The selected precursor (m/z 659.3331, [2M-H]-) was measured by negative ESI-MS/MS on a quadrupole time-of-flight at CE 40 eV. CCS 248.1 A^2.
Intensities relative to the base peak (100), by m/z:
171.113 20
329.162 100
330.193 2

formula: C17H22N4O3
fragments: 329.162 C17H21N4O3-; 171.113 C8H15N2O2-
smiles: CC(CC(=O)O)N1CCN(C(=O)Cc2cnn3ccccc23)CC1
name: 3-[4-(2-{pyrazolo[1,5-a]pyridin-3-yl}acetyl)piperazin-1-yl]butanoic acid
